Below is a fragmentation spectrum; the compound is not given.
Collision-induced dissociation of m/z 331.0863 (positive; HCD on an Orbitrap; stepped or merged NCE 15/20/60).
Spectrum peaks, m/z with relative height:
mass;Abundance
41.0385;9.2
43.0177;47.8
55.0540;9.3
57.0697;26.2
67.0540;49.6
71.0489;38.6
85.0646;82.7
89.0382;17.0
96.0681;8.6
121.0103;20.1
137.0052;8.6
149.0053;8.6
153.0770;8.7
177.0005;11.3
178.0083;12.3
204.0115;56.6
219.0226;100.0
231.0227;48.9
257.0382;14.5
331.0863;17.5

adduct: [M+H]+
formula: C15H14N4O3S
smiles: c1ccc2oc(=O)cc(Sc3nnnn3CC3CCCO3)c2c1
